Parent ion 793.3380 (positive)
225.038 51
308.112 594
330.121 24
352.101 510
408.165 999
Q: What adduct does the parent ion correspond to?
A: [2M+Na]+
Q: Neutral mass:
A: 385.1750
Q: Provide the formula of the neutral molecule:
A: C19H23N5O4
Q: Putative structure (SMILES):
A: CC(C)(C)OC(=O)NC1(c2noc(-c3cccc4[nH]c(=O)[nH]c34)n2)CCCC1
Q: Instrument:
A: Bruker timsTOF Pro 2
Q: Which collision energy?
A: 40 eV
Q: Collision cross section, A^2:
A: 281.3
